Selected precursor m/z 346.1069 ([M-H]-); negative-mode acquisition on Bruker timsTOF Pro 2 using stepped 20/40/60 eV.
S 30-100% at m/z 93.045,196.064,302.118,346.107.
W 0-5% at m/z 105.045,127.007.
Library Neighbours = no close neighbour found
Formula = C16H18ClN5O2
Fragments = 302.118 C15H17ClN5-, 196.064 C9H11ClN3-, 93.045 C5H5N2-
Smiles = O=C(O)c1cnc(N2CCN(CCc3cnccn3)CC2)c(Cl)c1
Name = 5-chloro-6-{4-[2-(pyrazin-2-yl)ethyl]piperazin-1-yl}pyridine-3-carboxylic acid
